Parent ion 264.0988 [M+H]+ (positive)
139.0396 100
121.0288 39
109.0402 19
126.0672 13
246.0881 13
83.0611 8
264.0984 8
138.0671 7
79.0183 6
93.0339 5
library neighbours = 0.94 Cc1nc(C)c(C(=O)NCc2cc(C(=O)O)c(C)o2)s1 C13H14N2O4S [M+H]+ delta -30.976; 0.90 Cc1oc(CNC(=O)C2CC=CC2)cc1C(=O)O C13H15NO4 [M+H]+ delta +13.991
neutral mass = 263.0906
candidate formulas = C7H16F3N3O2S (0.0 ppm), C9H14FN3O5 (-0.9 ppm), C15H12F3N (-2.5 ppm), C12H13N3O4 (+3.5 ppm), C9H17ClF3NO2 (+5.8 ppm); 20 CHNOPSFCl formulas within 10 ppm
formula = C12H13N3O4
smiles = Cc1oc(CNC(=O)c2ccnn2C)cc1C(=O)O
name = 2-methyl-5-{[(1-methyl-1H-pyrazol-5-yl)formamido]methyl}furan-3-carboxylic acid
instrument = Bruker timsTOF Pro 2
collision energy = 20/40/60 eV combined
